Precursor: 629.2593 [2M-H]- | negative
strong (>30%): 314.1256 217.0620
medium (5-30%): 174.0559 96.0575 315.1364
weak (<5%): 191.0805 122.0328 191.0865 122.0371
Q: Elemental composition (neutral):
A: C15H17N5O3
Q: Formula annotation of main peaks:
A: 314.1256 C15H16N5O3-, 217.0620 C11H9N2O3-, 174.0559 C10H8NO2-, 96.0575 C4H6N3-
Q: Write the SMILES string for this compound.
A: CC(NC(=O)NCc1cc[nH]n1)c1ccc2c(c1)NC(=O)CO2
Q: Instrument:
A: Bruker timsTOF Pro 2
Q: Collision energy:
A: 40 eV
Q: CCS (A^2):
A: 229.5
